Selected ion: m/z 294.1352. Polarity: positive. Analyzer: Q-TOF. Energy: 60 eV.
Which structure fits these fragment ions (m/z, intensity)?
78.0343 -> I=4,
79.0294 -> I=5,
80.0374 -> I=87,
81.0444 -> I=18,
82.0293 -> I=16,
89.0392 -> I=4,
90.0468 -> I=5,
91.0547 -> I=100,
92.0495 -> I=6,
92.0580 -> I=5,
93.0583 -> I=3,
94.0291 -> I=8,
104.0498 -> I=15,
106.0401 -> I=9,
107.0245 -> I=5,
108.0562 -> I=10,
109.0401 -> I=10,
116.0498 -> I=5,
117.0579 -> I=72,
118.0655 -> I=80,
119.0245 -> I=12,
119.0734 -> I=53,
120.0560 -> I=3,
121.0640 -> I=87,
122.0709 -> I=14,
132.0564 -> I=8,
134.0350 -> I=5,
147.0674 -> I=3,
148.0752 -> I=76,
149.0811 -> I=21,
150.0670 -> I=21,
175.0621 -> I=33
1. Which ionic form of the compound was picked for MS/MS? [M+H]+
2. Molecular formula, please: C16H15N5O
3. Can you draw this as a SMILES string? Cc1nc2ccc(NC(=O)c3ccnc(C4CC4)c3)cn2n1
